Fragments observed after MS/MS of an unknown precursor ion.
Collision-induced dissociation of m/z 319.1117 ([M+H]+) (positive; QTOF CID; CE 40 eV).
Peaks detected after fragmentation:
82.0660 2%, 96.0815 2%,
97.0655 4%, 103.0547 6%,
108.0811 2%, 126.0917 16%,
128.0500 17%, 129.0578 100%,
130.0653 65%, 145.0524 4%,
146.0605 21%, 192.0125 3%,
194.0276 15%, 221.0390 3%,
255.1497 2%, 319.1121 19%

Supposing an [M+H]+ ion, M works out to 319.1117 - 1.0073 = 318.1044 Da.
64 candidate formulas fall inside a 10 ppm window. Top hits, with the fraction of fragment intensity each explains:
C14H12F2N6O +1.1 ppm, 95%
C16H18N2O3S +1.9 ppm, 96%
C10H19N6O2PS +5.2 ppm, 96%
The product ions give C16H18N2O3S and C10H19N6O2PS the same support; formula: C16H18N2O3S (+1.9 ppm, RDBE 9).
Diagnostic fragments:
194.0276 C9H8NO2S+, loss of C7H11NO
192.0125 C9H6NO2S+, loss of C7H13NO
130.0653 C9H8N+, loss of C7H11NO3S
129.0578 C9H7N+, loss of C7H12NO3S
128.0500 C9H6N+, loss of C7H13NO3S
126.0917 C7H12NO+, loss of C9H7NO2S
97.0655 C6H9O+, loss of C10H10N2O2S
Q: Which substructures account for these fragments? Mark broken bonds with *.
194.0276 *S(=O)(=O)c1cccc2ccncc12
192.0125 *S(=O)(=O)c1cccc2ccncc12
130.0653 *c1cccc2ccncc12
129.0578 *c1cccc2ccncc12
The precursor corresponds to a C16H18N2O3S species with structure O=S(=O)(c1cccc2ccncc12)N1CCC2(CCOC2)C1.
